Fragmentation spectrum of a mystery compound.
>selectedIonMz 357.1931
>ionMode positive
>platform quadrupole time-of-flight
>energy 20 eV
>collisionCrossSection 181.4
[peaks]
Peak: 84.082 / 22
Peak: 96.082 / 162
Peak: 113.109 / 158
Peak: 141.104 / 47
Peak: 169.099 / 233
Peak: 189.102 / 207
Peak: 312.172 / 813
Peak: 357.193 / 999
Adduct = [M+H]+
Formula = C19H24N4O3
Smiles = COc1cccc(C2(c3noc(CN4CCCCC(N)C4=O)n3)CC2)c1
Name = 3-amino-1-({3-[1-(3-methoxyphenyl)cyclopropyl]-1,2,4-oxadiazol-5-yl}methyl)azepan-2-one
